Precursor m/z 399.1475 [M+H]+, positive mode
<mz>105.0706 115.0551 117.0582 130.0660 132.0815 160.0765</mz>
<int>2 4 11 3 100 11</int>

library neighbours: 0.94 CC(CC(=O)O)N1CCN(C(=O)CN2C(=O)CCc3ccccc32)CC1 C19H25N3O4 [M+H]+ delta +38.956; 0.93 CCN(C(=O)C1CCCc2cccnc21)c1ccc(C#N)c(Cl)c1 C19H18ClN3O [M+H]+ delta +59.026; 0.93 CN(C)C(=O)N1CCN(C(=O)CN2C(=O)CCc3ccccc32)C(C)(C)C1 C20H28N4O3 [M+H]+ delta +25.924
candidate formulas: C22H23ClN2O3 (+1.3 ppm), C19H24ClFN2O4 (-1.6 ppm), C17H20F6N2O2 (-6.7 ppm); 151 CHNOPSFCl formulas within 10 ppm
formula: C22H23ClN2O3
fragments: 160.0765 C10H10NO+, 132.0815 C9H10N+, 117.0582 C8H7N+, 115.0551 C9H7+
smiles: c1cccc2c1N(CC(=O)N1CCC(Oc3ccccc3Cl)CC1)C(=O)CC2
name: 1-{2-[4-(2-chlorophenoxy)piperidin-1-yl]-2-oxoethyl}-1,2,3,4-tetrahydroquinolin-2-one
instrument: Bruker timsTOF Pro 2
collision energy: 60 eV
ccs: 193.5
